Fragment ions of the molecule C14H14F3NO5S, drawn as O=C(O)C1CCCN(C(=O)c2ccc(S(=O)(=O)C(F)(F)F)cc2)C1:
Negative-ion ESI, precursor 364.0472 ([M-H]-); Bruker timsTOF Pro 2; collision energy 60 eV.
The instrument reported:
68.996	4
76.032	28
82.961	27
132.045	11
132.957	38
139.994	100
148.040	7
196.007	8
